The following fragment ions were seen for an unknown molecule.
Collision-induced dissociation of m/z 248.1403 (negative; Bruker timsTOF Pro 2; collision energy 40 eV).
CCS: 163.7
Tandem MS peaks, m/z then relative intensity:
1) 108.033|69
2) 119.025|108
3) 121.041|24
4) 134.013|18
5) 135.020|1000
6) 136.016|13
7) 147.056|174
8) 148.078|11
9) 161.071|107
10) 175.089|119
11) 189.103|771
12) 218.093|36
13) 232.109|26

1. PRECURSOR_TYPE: [M-H]-
2. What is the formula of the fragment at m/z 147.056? C8H7N2O-
3. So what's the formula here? C13H19N3O2
4. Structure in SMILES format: COc1ccc(NC(=O)N2CCCC(C)C2)cn1
